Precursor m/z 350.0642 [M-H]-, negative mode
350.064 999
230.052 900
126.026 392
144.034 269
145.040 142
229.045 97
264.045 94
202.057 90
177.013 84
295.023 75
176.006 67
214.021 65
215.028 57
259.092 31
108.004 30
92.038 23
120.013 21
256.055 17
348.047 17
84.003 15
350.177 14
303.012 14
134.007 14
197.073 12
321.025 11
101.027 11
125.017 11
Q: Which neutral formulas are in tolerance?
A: C15H17N3O3S2 (+1.0 ppm), C17H16Cl2FN3 (+2.7 ppm), C14H22ClNO3S2 (-4.2 ppm); 106 CHNOPSFCl formulas within 10 ppm
Q: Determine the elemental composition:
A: C15H17N3O3S2
Q: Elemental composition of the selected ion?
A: C15H16N3O3S2-
Q: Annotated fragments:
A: 295.023 C12H11N2O3S2-, 230.052 C12H10N2OS-, 229.045 C12H9N2OS-, 215.028 C11H7N2OS-, 214.021 C11H6N2OS-, 177.013 C8H5N2OS-, 176.006 C8H4N2OS-, 126.026 C5H6N2S-
Q: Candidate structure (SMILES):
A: C1CC1NS(=O)(=O)c1cccc(C(=O)Nc2nc(C)c(C)s2)c1
Q: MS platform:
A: Bruker timsTOF Pro 2
Q: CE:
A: stepped 20/40/60 eV
Q: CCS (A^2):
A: 185.9
